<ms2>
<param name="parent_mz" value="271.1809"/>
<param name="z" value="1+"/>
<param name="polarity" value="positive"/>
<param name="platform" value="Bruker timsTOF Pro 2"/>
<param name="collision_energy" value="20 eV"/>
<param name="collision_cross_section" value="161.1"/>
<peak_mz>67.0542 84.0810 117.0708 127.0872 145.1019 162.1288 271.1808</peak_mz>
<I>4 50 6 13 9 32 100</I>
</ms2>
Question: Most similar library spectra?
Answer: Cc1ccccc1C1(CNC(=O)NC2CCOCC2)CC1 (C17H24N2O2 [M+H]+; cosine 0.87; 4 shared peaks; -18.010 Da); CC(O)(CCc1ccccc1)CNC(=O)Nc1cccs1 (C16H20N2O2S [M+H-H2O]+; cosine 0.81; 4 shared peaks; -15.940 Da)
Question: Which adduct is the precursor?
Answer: [M+H-H2O]+
Question: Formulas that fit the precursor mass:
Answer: C10H24N8S (-1.0 ppm), C17H24N2O2 (+1.4 ppm), C12H24F4N2O (+5.9 ppm), C10H21FN8O (+6.8 ppm), C15H23F3N2 (+9.9 ppm); 10 CHNOPSFCl formulas within 10 ppm
Question: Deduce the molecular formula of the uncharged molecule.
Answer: C17H24N2O2
Question: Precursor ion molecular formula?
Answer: C17H23N2O+
Question: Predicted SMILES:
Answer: Cc1ccccc1C1(CNC(=O)NCC2(O)CCC2)CC1
